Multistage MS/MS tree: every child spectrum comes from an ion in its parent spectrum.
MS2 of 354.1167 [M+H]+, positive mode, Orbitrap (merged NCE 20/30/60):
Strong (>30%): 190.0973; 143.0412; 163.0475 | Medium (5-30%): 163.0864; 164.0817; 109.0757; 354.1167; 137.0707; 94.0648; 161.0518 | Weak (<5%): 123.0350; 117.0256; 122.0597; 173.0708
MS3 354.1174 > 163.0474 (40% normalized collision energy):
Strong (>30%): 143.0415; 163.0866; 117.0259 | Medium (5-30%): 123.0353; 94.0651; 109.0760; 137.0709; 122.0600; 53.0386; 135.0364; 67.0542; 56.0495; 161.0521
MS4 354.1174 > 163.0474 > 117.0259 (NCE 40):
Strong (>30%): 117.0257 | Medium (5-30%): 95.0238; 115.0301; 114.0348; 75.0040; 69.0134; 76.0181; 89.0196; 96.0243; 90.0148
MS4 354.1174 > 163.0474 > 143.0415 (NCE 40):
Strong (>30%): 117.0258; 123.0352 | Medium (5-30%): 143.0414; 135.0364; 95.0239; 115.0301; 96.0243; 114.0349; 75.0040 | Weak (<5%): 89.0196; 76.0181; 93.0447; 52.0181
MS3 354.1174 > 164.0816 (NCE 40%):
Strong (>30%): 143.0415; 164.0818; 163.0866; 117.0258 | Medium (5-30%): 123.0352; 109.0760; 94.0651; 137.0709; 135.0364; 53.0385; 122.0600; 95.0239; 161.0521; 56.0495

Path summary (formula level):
C15H15F3N5O2+ -(C9H9N3O2)-> C6H6F3N2+ -(C2H3F)-> C4H3F2N2+
C15H15F3N5O2+ -(C9H9N3O2)-> C6H6F3N2+ -(FH)-> C6H5F2N2+
C15H15F3N5O2+ -(C7H5F3N2O)-> C8H10N3O+
Question: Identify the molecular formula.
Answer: C15H14F3N5O2
Question: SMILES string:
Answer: C(C)(c1nc(-c2ccc(C)n(C)c2=O)no1)n1ccc(C(F)(F)F)n1
